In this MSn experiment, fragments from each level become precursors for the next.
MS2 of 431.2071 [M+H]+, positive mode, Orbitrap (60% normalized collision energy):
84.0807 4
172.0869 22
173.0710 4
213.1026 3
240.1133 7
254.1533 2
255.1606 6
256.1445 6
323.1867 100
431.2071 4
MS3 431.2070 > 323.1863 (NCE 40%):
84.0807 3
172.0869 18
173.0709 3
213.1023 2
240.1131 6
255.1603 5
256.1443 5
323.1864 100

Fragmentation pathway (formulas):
C25H27N4O3+ -(C6H4O2)-> C19H23N4O+
Formula: C25H26N4O3
Smiles: CC1Oc2ccccc2OC1C(=O)Nc1ccc(-c2ccc(N3CCCCC3)nn2)cc1
